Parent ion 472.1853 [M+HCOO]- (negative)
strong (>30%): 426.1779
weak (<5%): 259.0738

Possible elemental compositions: C19H30N3O6P (-0.3 ppm), C22H21N9O (+0.4 ppm), C15H27F2N5O7 (-1.8 ppm); 62 CHNOPSFCl formulas within 5 ppm. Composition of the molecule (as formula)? C22H21N9O. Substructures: amide, aniline nitrogen, benzene ring, piperazine, imidazole, pyrimidine. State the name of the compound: N-PHENYL-6-{4-[4-(PYRIMIDIN-2-YL)PIPERAZINE-1-CARBONYL]-1H-IMIDAZOL-1-YL}PYRIMIDIN-4-AMINE. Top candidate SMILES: O=C(c1cn(-c2cc(Nc3ccccc3)ncn2)cn1)N1CCN(c2ncccn2)CC1. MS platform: Orbitrap ID-X. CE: NCE 20.
